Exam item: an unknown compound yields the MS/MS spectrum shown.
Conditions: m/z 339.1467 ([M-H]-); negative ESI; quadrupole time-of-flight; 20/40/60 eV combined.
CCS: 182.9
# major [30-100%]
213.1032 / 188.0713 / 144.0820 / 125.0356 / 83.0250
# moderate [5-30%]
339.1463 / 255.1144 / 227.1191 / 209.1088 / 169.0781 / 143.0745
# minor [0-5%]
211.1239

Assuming [M-H]-, subtracting the adduct gives 339.1467 + 1.0073 = 340.1540 Da for the neutral.
With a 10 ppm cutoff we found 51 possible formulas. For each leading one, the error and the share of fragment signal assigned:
C18H20N4O3 +1.3 ppm, 100%
C12H21N8O2P +4.3 ppm, 100%
C11H17FN10O2 +5.8 ppm, 100%
Parsimony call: C18H20N4O3 (+1.3 ppm, RDBE 11) beats C12H21N8O2P, which covers the fragments equally but needs more heteroatom kinds.
Annotated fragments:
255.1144 C15H15N2O2-, loss of C3H4N2O
227.1191 C14H15N2O-, loss of C4H4N2O2
213.1032 C13H13N2O-, loss of C5H6N2O2
144.0820 C10H10N-, loss of C8H9N3O3
143.0745 C10H9N-, loss of C8H10N3O3
125.0356 C5H5N2O2-, loss of C13H14N2O
83.0250 C3H3N2O-, loss of C15H16N2O2
Annotation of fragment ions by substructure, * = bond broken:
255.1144 *C1CN(C(=O)c2cc3c(C)cc(C)cc3[nH]2)CCO1
227.1191 *CCN(C*)C(=O)c1cc2c(C)cc(C)cc2[nH]1
144.0820 *c1cc2c(C)cc(C)cc2[nH]1
143.0745 *c1cc2c(C)cc(C)cc2[nH]1
ID: Cc1cc(C)c2cc(C(=O)N3CCOC(c4nnc(C)o4)C3)[nH]c2c1  FORMULA: C18H20N4O3
